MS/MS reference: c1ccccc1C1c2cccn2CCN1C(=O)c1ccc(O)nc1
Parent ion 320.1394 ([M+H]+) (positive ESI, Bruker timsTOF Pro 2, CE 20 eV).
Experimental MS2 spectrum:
{"peakList": [[122.024, 14, "C6H4NO2+"], [124.040, 2, "C6H6NO2+"], [165.068, 7, "C8H9N2O2+"], [197.108, 100, "C13H13N2+"], [199.123, 10, "C13H15N2+"], [253.095, 3], [303.114, 10, "C19H15N2O2+"], [320.140, 19, "C19H18N3O2+"]]}
Ion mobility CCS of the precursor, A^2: 180.4
